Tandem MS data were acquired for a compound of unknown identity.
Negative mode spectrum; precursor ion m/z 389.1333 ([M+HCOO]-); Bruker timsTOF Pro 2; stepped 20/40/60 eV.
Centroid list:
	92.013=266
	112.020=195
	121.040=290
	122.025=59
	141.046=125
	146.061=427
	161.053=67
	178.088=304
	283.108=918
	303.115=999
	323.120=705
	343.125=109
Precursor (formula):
C17H20F3N2O5-
Neutral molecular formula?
C16H19F3N2O3
In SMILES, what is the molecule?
COc1ccccc1CCC(=O)N1CC(C(N)=O)C(C(F)(F)F)C1
